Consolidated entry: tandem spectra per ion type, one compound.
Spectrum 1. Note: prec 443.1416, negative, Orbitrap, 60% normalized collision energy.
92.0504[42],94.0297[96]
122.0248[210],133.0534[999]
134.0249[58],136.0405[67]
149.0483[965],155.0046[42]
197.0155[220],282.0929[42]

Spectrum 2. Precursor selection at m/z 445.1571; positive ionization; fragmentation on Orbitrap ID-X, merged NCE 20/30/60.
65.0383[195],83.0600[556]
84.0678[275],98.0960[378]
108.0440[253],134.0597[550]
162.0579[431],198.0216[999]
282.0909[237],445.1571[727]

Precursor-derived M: 444.1489 from 443.1416 as [M-H]-; 444.1498 from 445.1571 as [M+H]+.
{"formula": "C18H28N4O5S2", "fragments": "from the [M+H]+ precursor, 198.0216 C8H8NO3S+; 162.0579 C6H12NO2S+; 134.0597 C8H8NO+; 98.0960 C6H12N+; 83.0600 C4H7N2+", "smiles": "CC(=O)Nc1ccc(S(=O)(=O)N2CCN(S(=O)(=O)N3CCCCCC3)CC2)cc1"}
